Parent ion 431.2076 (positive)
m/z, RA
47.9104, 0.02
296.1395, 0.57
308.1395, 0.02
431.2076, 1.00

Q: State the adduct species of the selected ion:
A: [M+H]+
Q: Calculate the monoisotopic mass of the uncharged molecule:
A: 430.2005
Q: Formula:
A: C25H26N4O3
Q: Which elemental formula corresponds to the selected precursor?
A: C25H27N4O3+
Q: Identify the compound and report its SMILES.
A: COc1cccc(N2CC(C(=O)N3CCC(c4ccc5cccnc5n4)CC3)CC2=O)c1
Q: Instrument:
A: Orbitrap ID-X
Q: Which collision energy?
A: 20% (normalized)
